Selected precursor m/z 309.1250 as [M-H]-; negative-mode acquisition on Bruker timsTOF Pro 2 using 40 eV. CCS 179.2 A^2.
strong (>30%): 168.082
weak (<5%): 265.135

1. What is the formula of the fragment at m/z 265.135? C17H17N2O-
2. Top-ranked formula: C18H18N2O3
3. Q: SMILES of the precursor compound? Cc1ccc(-c2cncc(C(=O)N3CCC(C(=O)O)C3)c2)cc1
